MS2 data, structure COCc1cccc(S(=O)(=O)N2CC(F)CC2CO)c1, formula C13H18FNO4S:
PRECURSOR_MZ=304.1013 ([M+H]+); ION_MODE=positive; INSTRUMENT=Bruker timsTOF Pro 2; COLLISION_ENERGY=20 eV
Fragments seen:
| m/z | rel. int. | ion |
|---|---|---|
| 272.076 | 100 | C12H15FNO3S+ |
| 155.017 | 9 | C7H7O2S+ |
| 121.065 | 8 |  |
| 116.051 | 5 | C5H7FNO+ |
| 100.056 | 9 | C5H7FN+ |
| 91.055 | 9 | C7H7+ |
| 80.050 | 38 | C5H6N+ |
